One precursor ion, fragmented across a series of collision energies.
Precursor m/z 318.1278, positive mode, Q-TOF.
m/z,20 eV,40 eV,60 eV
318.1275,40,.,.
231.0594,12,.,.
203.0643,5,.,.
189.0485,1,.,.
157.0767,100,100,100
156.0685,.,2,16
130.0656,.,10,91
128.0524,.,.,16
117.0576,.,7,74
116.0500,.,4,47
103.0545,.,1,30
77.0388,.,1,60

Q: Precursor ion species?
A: [M+H]+
Q: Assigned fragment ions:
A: 231.0594 C12H11N2OS+; 157.0767 C10H9N2+; 156.0685 C10H8N2+; 128.0524 C6H10NS+; 77.0388 C6H5+
Q: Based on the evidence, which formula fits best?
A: C16H19N3O2S
Q: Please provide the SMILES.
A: O=C(CSCc1ccn(-c2ccccc2)n1)N1CCOCC1
